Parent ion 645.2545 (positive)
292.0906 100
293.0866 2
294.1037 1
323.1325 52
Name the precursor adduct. [2M+H]+. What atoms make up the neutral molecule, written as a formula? C15H16F2N4O2. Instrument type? Bruker timsTOF Pro 2. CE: 40 eV. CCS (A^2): 232.6.
